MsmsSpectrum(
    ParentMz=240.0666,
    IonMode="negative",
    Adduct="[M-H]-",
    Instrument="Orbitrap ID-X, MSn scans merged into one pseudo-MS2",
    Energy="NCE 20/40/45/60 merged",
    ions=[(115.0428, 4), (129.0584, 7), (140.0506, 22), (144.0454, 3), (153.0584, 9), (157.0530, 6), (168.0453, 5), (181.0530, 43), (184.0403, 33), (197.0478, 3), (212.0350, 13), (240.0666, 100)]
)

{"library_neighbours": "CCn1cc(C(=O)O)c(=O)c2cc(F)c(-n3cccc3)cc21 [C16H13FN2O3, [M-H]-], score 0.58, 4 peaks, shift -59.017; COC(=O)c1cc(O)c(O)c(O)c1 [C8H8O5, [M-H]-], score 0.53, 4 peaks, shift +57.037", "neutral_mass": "241.0739", "formula": "C14H11NO3", "rdbe": "10", "np_class": "Alkaloids / Tryptophan alkaloids / Carbazole alkaloids", "smiles": "COC(=O)c1cc(O)c2[nH]c3ccccc3c2c1", "name": "Clausine E", "main_family": "Rutaceae"}
